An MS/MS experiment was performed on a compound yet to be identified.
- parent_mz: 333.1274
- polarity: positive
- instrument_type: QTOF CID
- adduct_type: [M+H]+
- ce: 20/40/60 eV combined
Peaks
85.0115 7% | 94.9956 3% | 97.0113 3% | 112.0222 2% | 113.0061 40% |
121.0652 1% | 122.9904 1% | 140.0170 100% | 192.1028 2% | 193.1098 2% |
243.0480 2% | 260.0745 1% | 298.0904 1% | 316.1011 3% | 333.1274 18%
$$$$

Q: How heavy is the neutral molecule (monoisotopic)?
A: 332.1195
Q: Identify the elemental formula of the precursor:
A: C17H21N2O3S+
Q: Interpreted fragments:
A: 316.1011 C17H18NO3S+; 140.0170 C6H6NOS+; 113.0061 C5H5OS+; 97.0113 C5H5S+; 85.0115 C4H5S+
Q: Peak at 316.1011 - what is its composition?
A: C17H18NO3S+
Q: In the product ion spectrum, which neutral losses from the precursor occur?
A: H3N (ammonia) to 316.1011
Q: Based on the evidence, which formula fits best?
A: C17H20N2O3S
Q: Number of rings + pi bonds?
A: 9
Q: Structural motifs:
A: amide; methoxy; tertiary amine; benzene ring; morpholine; thiophene
Q: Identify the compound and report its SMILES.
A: COc1cccc(C2CN(Cc3cc(C(N)=O)cs3)CCO2)c1
